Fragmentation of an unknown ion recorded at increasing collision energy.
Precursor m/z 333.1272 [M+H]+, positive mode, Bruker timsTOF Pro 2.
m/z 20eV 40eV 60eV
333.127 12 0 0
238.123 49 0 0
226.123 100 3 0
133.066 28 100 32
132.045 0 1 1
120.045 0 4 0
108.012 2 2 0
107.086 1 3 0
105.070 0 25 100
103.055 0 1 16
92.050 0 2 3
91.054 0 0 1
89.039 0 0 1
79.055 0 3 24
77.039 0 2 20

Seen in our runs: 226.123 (C15H16NO+) tops the low-energy scan, 105.070 (C8H9+) tops the high-energy scan.
formula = C17H20N2O3S
name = N-[4-(methanesulfonamidomethyl)phenyl]-3,5-dimethylbenzamide
smiles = c1(NC(=O)c2cc(C)cc(C)c2)ccc(CNS(C)(=O)=O)cc1
